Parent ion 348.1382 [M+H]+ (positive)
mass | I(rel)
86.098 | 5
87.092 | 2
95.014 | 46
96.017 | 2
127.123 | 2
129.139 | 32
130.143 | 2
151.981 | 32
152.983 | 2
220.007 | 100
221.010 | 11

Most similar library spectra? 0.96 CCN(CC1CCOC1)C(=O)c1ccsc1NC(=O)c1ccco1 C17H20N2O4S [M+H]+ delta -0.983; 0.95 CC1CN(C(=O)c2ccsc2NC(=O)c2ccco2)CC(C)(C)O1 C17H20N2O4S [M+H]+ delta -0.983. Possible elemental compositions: C17H18F5NO (+0.2 ppm), C17H21N3O3S (+1.6 ppm), C14H22F5NOS (-9.5 ppm), C13H25Cl2F2N3O (-9.7 ppm); 72 CHNOPSFCl formulas within 10 ppm. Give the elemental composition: C17H21N3O3S. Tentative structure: O=C(c1ccsc1NC(=O)c1ccco1)N1CCN(CCC)CC1. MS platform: Bruker timsTOF Pro 2. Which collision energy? 40 eV. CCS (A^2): 177.0.
